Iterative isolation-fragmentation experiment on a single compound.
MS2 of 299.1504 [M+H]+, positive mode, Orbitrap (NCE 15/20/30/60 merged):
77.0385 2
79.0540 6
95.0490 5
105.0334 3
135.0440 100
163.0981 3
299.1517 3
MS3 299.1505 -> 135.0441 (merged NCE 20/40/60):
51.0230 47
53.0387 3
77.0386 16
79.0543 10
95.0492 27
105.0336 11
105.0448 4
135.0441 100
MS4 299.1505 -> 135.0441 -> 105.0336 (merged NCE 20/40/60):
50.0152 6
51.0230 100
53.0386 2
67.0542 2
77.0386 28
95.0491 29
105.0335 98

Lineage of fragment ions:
C16H19N4O2+ -(C8H12N4)-> C8H7O2+ -(CH2O)-> C7H5O+
formula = C16H18N4O2
class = Diazinanes / Piperazines
smiles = c1cnc(N2CCN(Cc3ccc4c(c3)OCO4)CC2)nc1
name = piribedil
